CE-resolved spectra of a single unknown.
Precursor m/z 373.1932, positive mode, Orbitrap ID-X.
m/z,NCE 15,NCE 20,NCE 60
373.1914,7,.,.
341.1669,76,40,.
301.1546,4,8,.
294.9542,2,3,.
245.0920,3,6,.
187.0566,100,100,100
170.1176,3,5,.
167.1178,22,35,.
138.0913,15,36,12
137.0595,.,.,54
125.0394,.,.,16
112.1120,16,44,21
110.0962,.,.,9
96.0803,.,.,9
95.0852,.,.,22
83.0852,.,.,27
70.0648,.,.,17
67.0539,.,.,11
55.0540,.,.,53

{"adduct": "[M+H]+", "fragments": "341.1669 C17H23F2N2O3+, 187.0566 C9H9F2O2+, 167.1178 C9H15N2O+, 138.0913 C8H12NO+, 137.0595 C8H9O2+, 125.0394 C7H6FO+, 112.1120 C7H14N+, 95.0852 C7H11+", "formula": "C18H26F2N2O4", "smiles": "COc1ccc(CNC(=O)N2CCCC(C)(OC)CC2)cc1OC(F)F"}
